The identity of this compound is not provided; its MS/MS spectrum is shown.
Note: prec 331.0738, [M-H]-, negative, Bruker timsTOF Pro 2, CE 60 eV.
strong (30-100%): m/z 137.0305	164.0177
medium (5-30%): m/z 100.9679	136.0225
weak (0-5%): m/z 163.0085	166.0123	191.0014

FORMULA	C14H15F3N2O2S
SMILES	c1cc(C)cc(SC(F)(F)F)c1NC(=O)CNC(=O)C1CC1
NAME	2-(cyclopropylformamido)-N-{4-methyl-2-[(trifluoromethyl)sulfanyl]phenyl}acetamide
